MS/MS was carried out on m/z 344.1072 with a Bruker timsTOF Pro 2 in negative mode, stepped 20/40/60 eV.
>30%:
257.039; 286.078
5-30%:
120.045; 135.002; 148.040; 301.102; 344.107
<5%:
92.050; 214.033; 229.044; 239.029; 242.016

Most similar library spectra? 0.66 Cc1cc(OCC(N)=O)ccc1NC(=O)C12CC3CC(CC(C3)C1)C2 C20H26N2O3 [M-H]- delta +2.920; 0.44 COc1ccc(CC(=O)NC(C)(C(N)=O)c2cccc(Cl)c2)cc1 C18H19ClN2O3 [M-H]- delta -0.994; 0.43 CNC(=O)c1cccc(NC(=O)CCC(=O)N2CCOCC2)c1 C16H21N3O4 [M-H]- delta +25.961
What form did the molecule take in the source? [M-H]-
Monoisotopic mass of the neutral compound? 345.1147
Predicted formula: C17H19N3O3S
Functional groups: amide; thioether; benzene ring; pyridine
Connectivity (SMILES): CCSc1ccc(C(=O)Nc2ccc(OCC(N)=O)cc2C)cn1
